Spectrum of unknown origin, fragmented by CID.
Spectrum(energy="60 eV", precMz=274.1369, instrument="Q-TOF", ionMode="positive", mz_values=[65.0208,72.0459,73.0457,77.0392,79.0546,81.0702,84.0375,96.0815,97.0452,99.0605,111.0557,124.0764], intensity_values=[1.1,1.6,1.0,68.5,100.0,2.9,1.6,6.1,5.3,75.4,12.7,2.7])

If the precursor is [M+H]+, then M = 274.1369 - 1.0073 = 273.1296 Da.
Mass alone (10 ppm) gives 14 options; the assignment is C12H17F2N3O2, error +2.7 ppm, RDBE 5.
Assign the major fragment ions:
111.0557 C5H7N2O+, loss of C7H11F2NO
99.0605 C6H8F+, loss of C6H10FN3O2
97.0452 C6H6F+, loss of C6H12FN3O2
96.0815 C6H10N+, loss of C6H8F2N2O2
79.0546 C6H7+, loss of C6H11F2N3O2
Cleaved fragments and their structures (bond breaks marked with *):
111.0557 *CCc1nc(C)no1
Candidate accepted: Cc1noc(CCNC(=O)C2CCC(F)(F)CC2)n1, C12H17F2N3O2.
